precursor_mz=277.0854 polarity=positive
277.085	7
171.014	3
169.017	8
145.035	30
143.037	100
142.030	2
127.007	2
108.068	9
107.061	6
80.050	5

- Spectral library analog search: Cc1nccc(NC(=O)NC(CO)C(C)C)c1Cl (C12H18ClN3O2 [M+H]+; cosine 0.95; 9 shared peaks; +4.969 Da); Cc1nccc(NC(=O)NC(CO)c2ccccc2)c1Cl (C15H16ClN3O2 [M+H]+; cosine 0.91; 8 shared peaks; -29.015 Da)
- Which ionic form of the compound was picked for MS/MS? [M+H]+
- Which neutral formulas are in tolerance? C13H13ClN4O (+1.2 ppm), C12H13N4O2P (+1.9 ppm), C11H9FN6O2 (+3.7 ppm), C8H13ClF4N4 (+5.9 ppm); 43 CHNOPSFCl formulas within 10 ppm
- Molecular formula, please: C13H13ClN4O
- Which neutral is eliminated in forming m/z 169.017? C6H8N2
- SMILES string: Cc1nccc(NC(=O)NCc2ccncc2)c1Cl
- Compound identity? 3-(3-chloro-2-methylpyridin-4-yl)-1-[(pyridin-4-yl)methyl]urea
- Which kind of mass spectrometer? Bruker timsTOF Pro 2
- Which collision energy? stepped 20/40/60 eV
- Collision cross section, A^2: 166.1
